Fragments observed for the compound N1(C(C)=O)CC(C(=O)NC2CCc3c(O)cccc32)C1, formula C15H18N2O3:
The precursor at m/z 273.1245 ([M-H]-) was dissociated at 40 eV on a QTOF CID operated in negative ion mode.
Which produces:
{"moz": [99.0557,130.0417,131.0503,141.0675],
 "abundance": [157,336,1000,173],
 "annotation": ["C4H7N2O-","C9H6O-","C9H7O-","C6H9N2O2-"]}
